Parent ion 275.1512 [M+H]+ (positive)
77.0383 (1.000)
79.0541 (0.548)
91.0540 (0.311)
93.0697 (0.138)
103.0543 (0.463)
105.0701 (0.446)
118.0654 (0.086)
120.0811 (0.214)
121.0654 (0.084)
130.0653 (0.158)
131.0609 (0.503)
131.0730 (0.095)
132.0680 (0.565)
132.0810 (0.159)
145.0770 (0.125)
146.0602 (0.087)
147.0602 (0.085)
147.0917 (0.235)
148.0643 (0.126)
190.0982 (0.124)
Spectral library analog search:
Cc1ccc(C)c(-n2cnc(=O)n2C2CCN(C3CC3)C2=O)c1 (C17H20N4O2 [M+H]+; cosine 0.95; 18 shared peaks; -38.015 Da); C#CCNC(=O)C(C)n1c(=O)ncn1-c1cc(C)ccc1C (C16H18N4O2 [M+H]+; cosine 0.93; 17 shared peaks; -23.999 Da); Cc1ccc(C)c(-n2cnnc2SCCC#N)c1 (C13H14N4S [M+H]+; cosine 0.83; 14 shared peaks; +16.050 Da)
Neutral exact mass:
274.1430
Neutral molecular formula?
C14H18N4O2
Precursor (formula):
C14H19N4O2+
Main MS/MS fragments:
105.0701 C8H9+; 103.0543 C8H7+; 93.0697 C7H9+; 91.0540 C7H7+; 77.0383 C6H5+
Which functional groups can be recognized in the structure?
amide; benzene ring
Please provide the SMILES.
n1cn(-c2cc(C)ccc2C)n(C(CC)C(N)=O)c1=O
Which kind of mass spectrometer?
Bruker timsTOF Pro 2
Which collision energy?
60 eV
Collision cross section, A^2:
165.8
